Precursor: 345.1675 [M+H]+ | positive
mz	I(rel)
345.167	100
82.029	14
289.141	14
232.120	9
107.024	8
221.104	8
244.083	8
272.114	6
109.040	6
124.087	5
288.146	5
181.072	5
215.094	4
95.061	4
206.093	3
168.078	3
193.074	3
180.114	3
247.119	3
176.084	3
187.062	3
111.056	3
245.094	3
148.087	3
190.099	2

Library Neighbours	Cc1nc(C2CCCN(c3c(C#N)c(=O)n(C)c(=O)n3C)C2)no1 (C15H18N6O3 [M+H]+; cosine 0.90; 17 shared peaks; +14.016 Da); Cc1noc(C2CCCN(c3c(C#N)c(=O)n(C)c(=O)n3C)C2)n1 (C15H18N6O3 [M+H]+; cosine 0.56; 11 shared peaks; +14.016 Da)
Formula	C16H20N6O3
Precursor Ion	C16H21N6O3+
Smiles	CCc1nc(C2CCCN(c3c(C#N)c(=O)n(C)c(=O)n3C)C2)no1
Instrument	Bruker timsTOF Pro 2
Collision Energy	20/40/60 eV combined
Ccs	175.1
